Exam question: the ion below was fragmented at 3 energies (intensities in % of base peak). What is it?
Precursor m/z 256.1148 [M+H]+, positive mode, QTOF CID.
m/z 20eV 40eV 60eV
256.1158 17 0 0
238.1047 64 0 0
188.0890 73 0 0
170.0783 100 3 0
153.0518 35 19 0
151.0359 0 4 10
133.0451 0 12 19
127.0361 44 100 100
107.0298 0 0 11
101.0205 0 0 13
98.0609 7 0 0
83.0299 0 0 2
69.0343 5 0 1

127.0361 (C7H5F2+) becomes the base peak at high energy, while 170.0783 (C9H10F2N+) holds that role at low energy.
{"fragments": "238.1047 C13H14F2NO+; 188.0890 C9H12F2NO+; 170.0783 C9H10F2N+; 153.0518 C9H7F2+; 133.0451 C9H6F+; 127.0361 C7H5F2+", "formula": "C13H15F2NO2", "smiles": "O=C(NCC(O)Cc1ccc(F)cc1F)C1CC1", "name": "N-[3-(2,4-difluorophenyl)-2-hydroxypropyl]cyclopropanecarboxamide"}
